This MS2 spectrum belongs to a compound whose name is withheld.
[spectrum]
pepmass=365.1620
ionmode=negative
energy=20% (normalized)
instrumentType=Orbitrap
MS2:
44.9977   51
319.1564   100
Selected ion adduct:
[M+HCOO]-
Best-fit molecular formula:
C19H20N4O
Q: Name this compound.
N-[2-(1H-Indol-3-yl)ethyl]-5,6,7,8-tetrahydroquinazoline-4-carboxamide
2D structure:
O=C(NCCc1c[nH]c2ccccc12)c1ncnc2c1CCCC2
